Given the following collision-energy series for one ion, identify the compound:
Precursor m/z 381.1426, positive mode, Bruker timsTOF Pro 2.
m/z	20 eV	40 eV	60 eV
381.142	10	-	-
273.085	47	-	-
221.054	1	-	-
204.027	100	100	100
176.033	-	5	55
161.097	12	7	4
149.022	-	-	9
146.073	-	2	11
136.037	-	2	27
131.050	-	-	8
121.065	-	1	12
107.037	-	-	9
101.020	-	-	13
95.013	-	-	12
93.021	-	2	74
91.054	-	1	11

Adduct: [M+H]+
Fragments: 273.085 C12H12F3N2O2+; 204.027 C8H5F3NO2+; 176.033 C7H5F3NO+; 146.073 C10H10O+; 121.065 C8H9O+; 93.021 C5H3NO+; 91.054 C7H7+
Formula: C19H19F3N2O3
Smiles: COc1ccc(C2CCCN2C(=O)c2ccc(OCC(F)(F)F)nc2)cc1
